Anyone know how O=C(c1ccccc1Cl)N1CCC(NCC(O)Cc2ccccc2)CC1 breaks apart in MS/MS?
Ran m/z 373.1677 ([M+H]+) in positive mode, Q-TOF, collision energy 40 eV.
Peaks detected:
mz: 70.066, RelativeIntensity: 2, ion: C4H8N+;
mz: 91.055, RelativeIntensity: 7, ion: C7H7+;
mz: 111.000, RelativeIntensity: 5, ion: C6H4Cl+;
mz: 117.071, RelativeIntensity: 3, ion: C9H9+;
mz: 138.995, RelativeIntensity: 100, ion: C7H4ClO+;
mz: 168.021, RelativeIntensity: 3, ion: C8H7ClNO+;
mz: 174.129, RelativeIntensity: 8, ion: C12H16N+;
mz: 222.068, RelativeIntensity: 10, ion: C12H13ClNO+
CCS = 187.0
